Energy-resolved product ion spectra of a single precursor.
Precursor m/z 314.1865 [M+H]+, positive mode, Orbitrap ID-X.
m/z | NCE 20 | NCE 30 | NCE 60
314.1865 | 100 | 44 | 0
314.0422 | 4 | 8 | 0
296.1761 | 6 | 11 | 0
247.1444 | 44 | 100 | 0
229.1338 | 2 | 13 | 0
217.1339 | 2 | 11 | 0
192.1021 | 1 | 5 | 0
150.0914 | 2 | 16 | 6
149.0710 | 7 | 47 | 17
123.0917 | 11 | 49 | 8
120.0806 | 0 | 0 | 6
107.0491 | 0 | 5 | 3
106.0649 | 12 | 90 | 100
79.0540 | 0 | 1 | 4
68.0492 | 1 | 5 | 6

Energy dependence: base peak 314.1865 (C18H24N3O2+) at low CE -> 106.0649 (C7H8N+) at high CE.
1. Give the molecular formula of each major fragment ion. 296.1761 C18H22N3O+, 247.1444 C14H19N2O2+, 229.1338 C14H17N2O+, 217.1339 C13H17N2O+, 150.0914 C9H12NO+, 149.0710 C8H9N2O+, 123.0917 C7H11N2+, 106.0649 C7H8N+
2. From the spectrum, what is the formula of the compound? C18H23N3O2
3. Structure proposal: O=C(CC1(n2cccc2)CCOCC1)NCCc1ccccn1
4. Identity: EiM08-39196
